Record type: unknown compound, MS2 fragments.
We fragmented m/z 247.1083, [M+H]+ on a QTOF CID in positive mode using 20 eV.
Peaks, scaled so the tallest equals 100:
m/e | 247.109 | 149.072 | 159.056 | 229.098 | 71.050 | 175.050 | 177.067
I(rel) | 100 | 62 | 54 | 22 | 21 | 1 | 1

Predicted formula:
C13H14N2O3
Suggested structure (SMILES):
Cc1nc2c(NC(=O)C3CCCO3)cccc2o1
